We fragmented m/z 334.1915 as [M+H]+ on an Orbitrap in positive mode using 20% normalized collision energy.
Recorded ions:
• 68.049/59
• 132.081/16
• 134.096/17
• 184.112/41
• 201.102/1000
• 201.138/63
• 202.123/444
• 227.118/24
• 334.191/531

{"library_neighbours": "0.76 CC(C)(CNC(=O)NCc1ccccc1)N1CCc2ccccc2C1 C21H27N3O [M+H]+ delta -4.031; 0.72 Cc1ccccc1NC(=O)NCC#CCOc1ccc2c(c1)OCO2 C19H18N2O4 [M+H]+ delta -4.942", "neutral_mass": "333.1841", "formula": "C21H23N3O", "precursor_ion": "C21H24N3O+", "rdbe": "12", "smiles": "N(CC#CCN1CCc2ccccc2C1)C(=O)Nc1ccccc1C"}
